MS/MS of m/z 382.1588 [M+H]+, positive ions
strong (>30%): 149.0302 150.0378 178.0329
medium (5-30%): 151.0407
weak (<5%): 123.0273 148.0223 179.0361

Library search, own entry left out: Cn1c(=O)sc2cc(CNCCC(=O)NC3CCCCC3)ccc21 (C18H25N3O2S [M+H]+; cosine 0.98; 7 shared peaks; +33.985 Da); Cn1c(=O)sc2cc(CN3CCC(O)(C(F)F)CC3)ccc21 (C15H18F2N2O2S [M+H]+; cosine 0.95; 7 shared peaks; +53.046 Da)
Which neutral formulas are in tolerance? C21H23N3O2S (+1.1 ppm), C14H27ClF3NO5 (-3.8 ppm), C18H21F2N3O4 (+4.0 ppm), C12H26F3N3O5S (-7.9 ppm); 93 CHNOPSFCl formulas within 10 ppm
Write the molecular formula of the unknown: C21H23N3O2S
Which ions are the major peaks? 178.0329 C9H8NOS+, 150.0378 C8H8NS+, 149.0302 C8H7NS+
What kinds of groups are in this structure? amide, tertiary amine, benzene ring, piperazine, thiazole
Write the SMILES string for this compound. Cn1c(=O)sc2cc(CN3CCN(C(=O)Cc4ccccc4)CC3)ccc21
Which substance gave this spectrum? 3-methyl-6-{[4-(2-phenylacetyl)piperazin-1-yl]methyl}-2,3-dihydro-1,3-benzothiazol-2-one
MS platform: Bruker timsTOF Pro 2
Collision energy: 60 eV
CCS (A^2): 194.9
